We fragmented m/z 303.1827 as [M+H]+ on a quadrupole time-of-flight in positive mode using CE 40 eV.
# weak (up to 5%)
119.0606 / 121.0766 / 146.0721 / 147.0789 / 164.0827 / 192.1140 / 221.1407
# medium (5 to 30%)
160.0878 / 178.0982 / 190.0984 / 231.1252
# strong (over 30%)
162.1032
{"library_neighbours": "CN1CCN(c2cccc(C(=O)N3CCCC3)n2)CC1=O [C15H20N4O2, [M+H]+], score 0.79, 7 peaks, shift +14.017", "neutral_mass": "302.1743", "formula": "C16H22N4O2", "rdbe": "8", "smiles": "CN1CCN(c2cccc(C(=O)N(C)CC3CC3)n2)CC1=O"}
